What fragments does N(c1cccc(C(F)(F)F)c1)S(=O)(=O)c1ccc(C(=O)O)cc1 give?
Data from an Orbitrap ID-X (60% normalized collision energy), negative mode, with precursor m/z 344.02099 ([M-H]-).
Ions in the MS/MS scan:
SMALL PEAKS (0-5%): m/z 139.99339 [C6H4O2S-] 227.03909
MID-SIZE PEAKS (5-30%): m/z 93.03416 [C6H5O-] 159.02983 196.05692 215.05547 216.06316 234.05388
BIG PEAKS (30-100%): m/z 160.03773 [C7H5F3N-] 176.05043 236.06943
